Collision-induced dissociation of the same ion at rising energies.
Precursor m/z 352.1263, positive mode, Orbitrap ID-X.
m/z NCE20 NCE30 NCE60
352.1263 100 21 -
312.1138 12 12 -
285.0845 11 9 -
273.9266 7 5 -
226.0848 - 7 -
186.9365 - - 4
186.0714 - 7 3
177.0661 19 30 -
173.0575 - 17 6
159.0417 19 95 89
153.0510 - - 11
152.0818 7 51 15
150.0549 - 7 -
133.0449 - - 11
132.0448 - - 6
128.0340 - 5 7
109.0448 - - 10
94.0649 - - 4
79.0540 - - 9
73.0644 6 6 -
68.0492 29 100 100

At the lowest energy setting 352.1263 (C17H17F3N3O2+) is the base peak; at the highest, 68.0492 (C4H6N+) is.
ADDUCT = [M+H]+
FORMULA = C17H16F3N3O2
SMILES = O=C(NCc1cccc(C(F)(F)F)c1)c1ncoc1C1C2CNC1C2
